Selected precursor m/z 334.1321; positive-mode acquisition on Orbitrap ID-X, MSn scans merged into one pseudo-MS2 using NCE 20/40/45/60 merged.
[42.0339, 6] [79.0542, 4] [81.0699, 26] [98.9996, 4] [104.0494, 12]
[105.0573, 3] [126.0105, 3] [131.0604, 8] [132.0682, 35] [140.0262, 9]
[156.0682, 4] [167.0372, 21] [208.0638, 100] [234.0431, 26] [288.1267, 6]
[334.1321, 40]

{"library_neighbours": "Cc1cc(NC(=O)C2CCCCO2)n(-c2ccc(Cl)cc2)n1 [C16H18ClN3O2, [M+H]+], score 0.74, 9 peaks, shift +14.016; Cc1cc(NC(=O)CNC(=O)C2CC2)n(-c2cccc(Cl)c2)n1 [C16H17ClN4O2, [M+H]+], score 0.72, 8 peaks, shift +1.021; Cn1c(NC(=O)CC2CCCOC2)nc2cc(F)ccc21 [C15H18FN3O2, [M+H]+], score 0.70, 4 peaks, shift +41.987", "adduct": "[M+H]+", "neutral_mass": "333.1244", "candidate_formulas": "C17H20ClN3O2 (+1.3 ppm), C12H23ClF3N3S (-1.5 ppm), C14H21ClFN3O3 (-2.2 ppm), C13H18F3N5S (+4.0 ppm); 26 CHNOPSFCl formulas within 5 ppm", "formula": "C17H20ClN3O2", "fragments": "234.0431 C11H9ClN3O+, 208.0638 C10H11ClN3+, 81.0699 C6H9+", "smiles": "Cc1cc(NC(=O)C2CCC(C)(C)O2)n(-c2ccc(Cl)cc2)n1", "name": "N-[1-(4-chlorophenyl)-3-methyl-1H-pyrazol-5-yl]-5,5-dimethyloxolane-2-carboxamide"}
